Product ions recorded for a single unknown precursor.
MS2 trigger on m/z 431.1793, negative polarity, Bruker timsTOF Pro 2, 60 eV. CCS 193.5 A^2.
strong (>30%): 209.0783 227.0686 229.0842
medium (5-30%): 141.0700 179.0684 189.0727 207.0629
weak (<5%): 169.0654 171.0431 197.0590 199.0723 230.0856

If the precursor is [M+HCOO]-, then M = 431.1793 - 44.9982 = 386.1811 Da.
Accurate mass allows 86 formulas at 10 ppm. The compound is C19H25F3N2O3 (-1.6 ppm, 7 rings plus double bonds).
Formulas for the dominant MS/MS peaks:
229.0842 C12H12F3O-, loss of C8H14N2O4
227.0686 C12H10F3O-, loss of C8H16N2O4
209.0783 C12H11F2O-, loss of C8H15FN2O4
189.0727 C12H10FO-, loss of C8H16F2N2O4
141.0700 C11H9-, loss of C9H17F3N2O5
Our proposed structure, O=C(NCC1(c2cccc(C(F)(F)F)c2)CCOCC1)N1CCCC(O)C1, matches the formula C19H25F3N2O3.
Stereochemistry: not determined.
